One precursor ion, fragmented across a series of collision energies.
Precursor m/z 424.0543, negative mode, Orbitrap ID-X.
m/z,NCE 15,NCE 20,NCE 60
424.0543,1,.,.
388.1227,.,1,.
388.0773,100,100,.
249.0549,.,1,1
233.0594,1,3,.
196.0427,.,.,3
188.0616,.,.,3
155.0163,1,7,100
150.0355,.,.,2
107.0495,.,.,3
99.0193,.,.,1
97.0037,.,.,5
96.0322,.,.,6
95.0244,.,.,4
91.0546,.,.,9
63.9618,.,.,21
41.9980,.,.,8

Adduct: [M+Cl]-
Fragments: 388.0773 C18H15FN3O4S-; 63.9618 O2S-
Formula: C18H16FN3O4S
Smiles: n1(CC(=O)Nc2cccc(F)c2)ccn(S(=O)(=O)c2ccc(C)cc2)c1=O
